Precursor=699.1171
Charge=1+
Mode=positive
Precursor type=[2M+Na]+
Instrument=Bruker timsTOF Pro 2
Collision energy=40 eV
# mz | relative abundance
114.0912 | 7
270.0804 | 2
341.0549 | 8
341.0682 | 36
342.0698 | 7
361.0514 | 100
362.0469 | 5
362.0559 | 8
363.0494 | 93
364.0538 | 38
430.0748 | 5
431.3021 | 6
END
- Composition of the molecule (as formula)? C15H19BrN2O2
- Looking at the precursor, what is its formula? C30H38Br2N4NaO4+
- Any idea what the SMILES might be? Cc1cc(CNC(=O)NC2CC3CCC2O3)ccc1Br
- Putative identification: rac-1-[(4-bromo-3-methylphenyl)methyl]-3-[(1R,2R,4S)-7-oxabicyclo[2.2.1]heptan-2-yl]urea
